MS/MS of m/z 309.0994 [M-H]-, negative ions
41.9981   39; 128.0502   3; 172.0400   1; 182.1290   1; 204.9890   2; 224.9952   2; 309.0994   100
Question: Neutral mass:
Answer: 310.1066
Question: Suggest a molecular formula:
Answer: C16H14N4O3
Question: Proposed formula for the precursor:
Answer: C16H13N4O3-
Question: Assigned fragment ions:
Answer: 128.0502 C9H6N-, 41.9981 CNO-
Question: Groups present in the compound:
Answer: amide, imide, urea, benzene ring, pyridine, piperazine
Question: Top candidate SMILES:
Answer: O=C1NC(=O)N2CCN(C(=O)c3ccnc4ccccc34)CC12
Question: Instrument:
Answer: Orbitrap ID-X
Question: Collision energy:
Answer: merged NCE 20/45/60
